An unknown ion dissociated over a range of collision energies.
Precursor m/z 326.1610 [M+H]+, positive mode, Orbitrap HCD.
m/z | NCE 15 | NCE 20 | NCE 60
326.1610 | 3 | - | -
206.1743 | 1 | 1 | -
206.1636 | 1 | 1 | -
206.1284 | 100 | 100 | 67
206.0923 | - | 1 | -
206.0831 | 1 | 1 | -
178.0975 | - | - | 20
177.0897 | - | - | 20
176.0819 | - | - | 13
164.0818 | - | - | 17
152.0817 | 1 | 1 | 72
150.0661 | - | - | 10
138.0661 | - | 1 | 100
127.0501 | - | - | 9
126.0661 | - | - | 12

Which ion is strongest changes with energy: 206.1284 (C11H16N3O+) at the low end, 138.0661 (C6H8N3O+) at the high end.
- What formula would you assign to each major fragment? 206.1284 C11H16N3O+; 178.0975 C9H12N3O+; 177.0897 C9H11N3O+; 176.0819 C9H10N3O+; 164.0818 C8H10N3O+; 152.0817 C7H10N3O+; 138.0661 C6H8N3O+; 126.0661 C5H8N3O+
- State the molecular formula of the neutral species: C17H19N5O2
- Structure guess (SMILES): COc1cnc(N2CCC(COc3cc(C#N)ccn3)CC2)nc1
- Name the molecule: 2-{[1-(5-methoxypyrimidin-2-yl)piperidin-4-yl]methoxy}pyridine-4-carbonitrile
